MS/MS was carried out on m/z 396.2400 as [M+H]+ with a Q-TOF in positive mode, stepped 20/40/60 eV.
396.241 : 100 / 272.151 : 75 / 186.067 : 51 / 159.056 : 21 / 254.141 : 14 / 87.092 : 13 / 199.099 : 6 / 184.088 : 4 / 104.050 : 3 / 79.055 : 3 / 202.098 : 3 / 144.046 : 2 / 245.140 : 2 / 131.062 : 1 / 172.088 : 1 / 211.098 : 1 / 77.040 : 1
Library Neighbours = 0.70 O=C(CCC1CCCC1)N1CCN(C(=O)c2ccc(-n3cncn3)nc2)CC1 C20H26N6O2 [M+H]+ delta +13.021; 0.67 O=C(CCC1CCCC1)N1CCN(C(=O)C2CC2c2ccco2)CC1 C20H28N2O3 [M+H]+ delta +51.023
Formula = C22H29N5O2
Rdbe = 11
Groups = amide, benzene ring, piperazine
Smiles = n1(-c2ccc(C)cc2C(=O)N2CCN(C(=O)CCC3CCCC3)CC2)cnnc1
